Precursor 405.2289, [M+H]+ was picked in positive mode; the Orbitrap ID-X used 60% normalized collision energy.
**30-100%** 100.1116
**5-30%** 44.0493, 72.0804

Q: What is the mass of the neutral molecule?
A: 404.2212
Q: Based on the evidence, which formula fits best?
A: C24H28N4O2
Q: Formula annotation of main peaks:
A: 100.1116 C6H14N+, 72.0804 C4H10N+, 44.0493 C2H6N+
Q: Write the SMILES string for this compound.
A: CCN(CC)CCn1c2ccccc2n2c(C(C)=O)c(-c3ccc(OC)cc3)nc12
